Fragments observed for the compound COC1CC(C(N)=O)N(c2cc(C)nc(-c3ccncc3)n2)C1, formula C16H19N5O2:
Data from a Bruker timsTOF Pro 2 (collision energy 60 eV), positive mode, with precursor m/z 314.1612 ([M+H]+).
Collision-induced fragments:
79.042 92 C5H5N+
80.050 34 C5H6N+
105.045 453 C6H5N2+
170.072 255 C10H8N3+
172.087 45 C10H10N3+
184.087 48 C11H10N3+
185.095 125
197.082 40 C11H9N4+
199.099 147 C11H11N4+
211.098 999 C12H11N4+
237.114 231 C14H13N4+
239.129 94 C14H15N4+
Ion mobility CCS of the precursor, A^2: 177.1
